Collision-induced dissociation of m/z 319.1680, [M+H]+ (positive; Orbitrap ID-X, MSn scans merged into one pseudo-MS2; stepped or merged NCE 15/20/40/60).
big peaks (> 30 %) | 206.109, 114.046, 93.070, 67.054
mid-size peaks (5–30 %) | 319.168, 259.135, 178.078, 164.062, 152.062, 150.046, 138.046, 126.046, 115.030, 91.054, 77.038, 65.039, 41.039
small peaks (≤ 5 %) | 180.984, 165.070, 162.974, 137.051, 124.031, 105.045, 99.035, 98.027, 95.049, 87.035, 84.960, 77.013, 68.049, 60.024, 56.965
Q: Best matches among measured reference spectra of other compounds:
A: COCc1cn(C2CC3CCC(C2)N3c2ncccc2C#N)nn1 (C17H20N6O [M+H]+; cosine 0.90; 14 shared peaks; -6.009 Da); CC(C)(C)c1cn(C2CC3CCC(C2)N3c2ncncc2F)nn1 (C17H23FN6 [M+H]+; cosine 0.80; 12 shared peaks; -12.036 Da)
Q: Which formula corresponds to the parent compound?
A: C15H19FN6O
Q: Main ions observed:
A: 206.109 C11H13FN3+, 178.078 C9H9FN3+, 114.046 C4H5FN3+, 93.070 C7H9+, 67.054 C5H7+
Q: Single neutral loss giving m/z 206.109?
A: C4H7N3O
Q: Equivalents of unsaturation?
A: 9
Q: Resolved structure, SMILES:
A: COCc1cn(C2CC3CCC(C2)N3c2ncc(F)cn2)nn1
